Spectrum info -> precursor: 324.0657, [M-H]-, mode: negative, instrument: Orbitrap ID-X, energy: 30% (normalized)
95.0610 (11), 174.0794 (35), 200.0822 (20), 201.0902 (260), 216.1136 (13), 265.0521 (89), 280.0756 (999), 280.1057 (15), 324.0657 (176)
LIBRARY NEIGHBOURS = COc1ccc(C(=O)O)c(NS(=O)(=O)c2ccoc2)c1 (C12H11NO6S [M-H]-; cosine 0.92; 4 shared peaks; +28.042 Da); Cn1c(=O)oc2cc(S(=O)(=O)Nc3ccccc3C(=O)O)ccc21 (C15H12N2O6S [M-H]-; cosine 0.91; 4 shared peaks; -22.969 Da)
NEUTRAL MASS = 325.0732
FORMULA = C13H15N3O5S
PRECURSOR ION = C13H14N3O5S-
SMILES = COc1ccc(C(=O)O)c(NS(=O)(=O)c2cn(C)nc2C)c1
NAME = 2-(1,3-dimethyl-1H-pyrazole-4-sulfonamido)-4-methoxybenzoic acid
